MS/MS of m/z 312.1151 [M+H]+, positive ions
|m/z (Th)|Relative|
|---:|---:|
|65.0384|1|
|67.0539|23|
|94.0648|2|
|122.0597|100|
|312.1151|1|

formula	C17H14FN3O2
fragments	122.0597 C7H8NO+
smiles	o1c(C2CC2)cnc1Cn1nc(-c2ccccc2F)ccc1=O
instrument	Orbitrap ID-X
collision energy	NCE 30
